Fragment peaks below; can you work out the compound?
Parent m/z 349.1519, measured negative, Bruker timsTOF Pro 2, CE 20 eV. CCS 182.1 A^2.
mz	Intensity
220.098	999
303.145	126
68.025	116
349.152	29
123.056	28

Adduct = [M+HCOO]-
Formula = C15H20N4O3
Smiles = CC(C)c1occc1C(=O)N1CCC(O)(Cn2ccnn2)C1
